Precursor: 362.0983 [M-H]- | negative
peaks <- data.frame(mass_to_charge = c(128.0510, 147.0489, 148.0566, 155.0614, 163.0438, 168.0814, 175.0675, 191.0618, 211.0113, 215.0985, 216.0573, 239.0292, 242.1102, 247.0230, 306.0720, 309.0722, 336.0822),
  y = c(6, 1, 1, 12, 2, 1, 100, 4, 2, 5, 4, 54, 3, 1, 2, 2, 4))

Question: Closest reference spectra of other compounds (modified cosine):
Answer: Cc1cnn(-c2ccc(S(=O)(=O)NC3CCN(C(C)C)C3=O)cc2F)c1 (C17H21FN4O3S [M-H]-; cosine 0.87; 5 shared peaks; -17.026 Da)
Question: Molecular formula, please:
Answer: C17H18FN3O3S
Question: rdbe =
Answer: 10
Question: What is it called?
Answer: 3-fluoro-4-(4-methyl-1H-pyrazol-1-yl)-N-[1-(oxolan-3-yl)prop-2-yn-1-yl]benzene-1-sulfonamide
Question: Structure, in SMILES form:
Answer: C#CC(NS(=O)(=O)c1ccc(-n2cc(C)cn2)c(F)c1)C1CCOC1
Question: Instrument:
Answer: Bruker timsTOF Pro 2
Question: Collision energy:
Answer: 40 eV
Question: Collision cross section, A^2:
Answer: 186.9
